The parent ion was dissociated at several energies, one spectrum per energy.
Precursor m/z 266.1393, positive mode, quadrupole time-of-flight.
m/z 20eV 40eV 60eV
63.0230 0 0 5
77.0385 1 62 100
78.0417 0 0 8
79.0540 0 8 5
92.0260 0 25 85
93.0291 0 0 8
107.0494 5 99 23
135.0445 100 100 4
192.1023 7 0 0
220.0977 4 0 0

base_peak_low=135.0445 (C8H7O2+); base_peak_high=77.0385 (C6H5+)
Adduct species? [M+H]+
Major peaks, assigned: 135.0445 C8H7O2+; 107.0494 C7H7O+; 92.0260 C6H4O+; 77.0385 C6H5+
Formula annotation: C14H19NO4
In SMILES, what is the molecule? O(CC)C(=O)C(C)N(C)C(=O)c1cccc(OC)c1
